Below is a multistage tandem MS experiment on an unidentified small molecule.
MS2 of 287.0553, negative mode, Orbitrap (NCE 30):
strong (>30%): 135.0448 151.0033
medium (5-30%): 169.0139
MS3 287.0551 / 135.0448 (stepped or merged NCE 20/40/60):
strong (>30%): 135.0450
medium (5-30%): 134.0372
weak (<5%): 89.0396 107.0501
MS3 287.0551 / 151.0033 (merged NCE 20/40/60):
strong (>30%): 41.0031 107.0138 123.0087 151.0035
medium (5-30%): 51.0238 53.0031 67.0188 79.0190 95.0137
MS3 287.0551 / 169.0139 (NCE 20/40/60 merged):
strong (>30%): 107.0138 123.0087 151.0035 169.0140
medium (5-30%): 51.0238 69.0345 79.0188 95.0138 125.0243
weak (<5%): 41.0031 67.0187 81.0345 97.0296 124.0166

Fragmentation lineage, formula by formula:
C15H11O6-, minus C7H4O4 gives C8H7O2-
C15H11O6-, minus C8H8O2 gives C7H3O4-
{"adduct": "[M-H]-", "formula": "C15H12O6", "class": "Chalcones and dihydrochalcones", "np_class": "Shikimates and Phenylpropanoids; Flavonoids", "smiles": "c1cc(O)c(O)cc1C=CC(=O)c1ccc(O)c(O)c1O", "name": "Okanin", "reported_from": "Cacia confusa, Acacia confusa and 12 more"}
